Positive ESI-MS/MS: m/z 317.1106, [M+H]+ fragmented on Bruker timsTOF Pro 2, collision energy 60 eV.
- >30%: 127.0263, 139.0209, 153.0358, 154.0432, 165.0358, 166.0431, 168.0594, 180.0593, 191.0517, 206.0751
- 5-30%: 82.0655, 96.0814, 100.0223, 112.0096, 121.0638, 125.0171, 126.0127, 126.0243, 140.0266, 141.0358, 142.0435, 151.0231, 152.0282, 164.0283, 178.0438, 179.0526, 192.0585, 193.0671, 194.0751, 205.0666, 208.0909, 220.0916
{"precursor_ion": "C12H21N4O2S2+", "formula": "C12H20N4O2S2", "groups": "sulfonamide, thioether, piperidine, pyrimidine", "smiles": "CSc1cnc(N2CCCC(CNS(C)(=O)=O)C2)nc1", "name": "N-({1-[5-(methylsulfanyl)pyrimidin-2-yl]piperidin-3-yl}methyl)methanesulfonamide"}
